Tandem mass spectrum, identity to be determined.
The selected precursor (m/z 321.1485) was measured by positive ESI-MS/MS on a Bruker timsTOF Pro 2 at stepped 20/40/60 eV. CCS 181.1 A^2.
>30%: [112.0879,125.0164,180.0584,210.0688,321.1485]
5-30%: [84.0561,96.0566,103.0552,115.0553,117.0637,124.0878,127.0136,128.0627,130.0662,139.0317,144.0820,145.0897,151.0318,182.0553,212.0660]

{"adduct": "[M+H]+", "neutral_mass": "320.1404", "precursor_ion": "C16H22ClN4O+", "diagnostic_ions": "125.0164 = chlorobenzyl", "formula": "C16H21ClN4O", "rdbe": "8", "groups": "tertiary amine, benzene ring, morpholine, aryl chloride", "smiles": "CCn1nnc(C)c1CN1CCOC(c2ccc(Cl)cc2)C1", "name": "2-(4-chlorophenyl)-4-[(1-ethyl-4-methyl-1H-1,2,3-triazol-5-yl)methyl]morpholine"}
